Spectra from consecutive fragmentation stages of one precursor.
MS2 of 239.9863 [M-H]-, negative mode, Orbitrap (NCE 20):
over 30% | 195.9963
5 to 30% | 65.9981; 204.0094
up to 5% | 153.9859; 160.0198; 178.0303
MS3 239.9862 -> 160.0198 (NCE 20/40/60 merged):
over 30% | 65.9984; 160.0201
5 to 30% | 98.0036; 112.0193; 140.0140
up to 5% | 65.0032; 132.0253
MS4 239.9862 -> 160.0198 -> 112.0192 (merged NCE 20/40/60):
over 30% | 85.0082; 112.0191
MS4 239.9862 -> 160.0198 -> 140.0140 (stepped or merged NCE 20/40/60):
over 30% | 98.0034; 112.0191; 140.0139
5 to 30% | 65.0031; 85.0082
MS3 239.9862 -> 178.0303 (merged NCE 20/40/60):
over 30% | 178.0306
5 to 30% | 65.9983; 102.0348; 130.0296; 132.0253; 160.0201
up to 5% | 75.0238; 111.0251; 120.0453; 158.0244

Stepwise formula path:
C10H4ClFNO3- -(CHClO2)-> C9H3FNO- -(CHFO)-> C8H2N-
C10H4ClFNO3- -(CHClO2)-> C9H3FNO- -(FH)-> C9H2NO-
1. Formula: C10H5ClFNO3
2. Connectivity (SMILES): Clc1cc(F)ccc1-c1oncc1C(=O)O
